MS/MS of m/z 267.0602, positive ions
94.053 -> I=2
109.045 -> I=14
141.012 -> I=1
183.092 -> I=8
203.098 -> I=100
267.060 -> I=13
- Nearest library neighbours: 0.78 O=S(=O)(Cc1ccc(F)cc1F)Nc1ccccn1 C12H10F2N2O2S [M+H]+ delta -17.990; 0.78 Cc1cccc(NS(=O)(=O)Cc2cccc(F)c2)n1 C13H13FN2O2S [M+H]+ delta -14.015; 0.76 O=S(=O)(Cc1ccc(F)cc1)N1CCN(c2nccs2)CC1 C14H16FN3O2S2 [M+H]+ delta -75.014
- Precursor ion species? [M+H]+
- Composition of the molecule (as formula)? C12H11FN2O2S
- Top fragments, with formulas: 109.045 C7H6F+
- Which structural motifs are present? sulfonamide, benzene ring, pyridine, aryl fluoride
- Structure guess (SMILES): O=S(=O)(Cc1ccc(F)cc1)Nc1cccnc1
- Which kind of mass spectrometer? Orbitrap ID-X
- Collision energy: NCE 20%
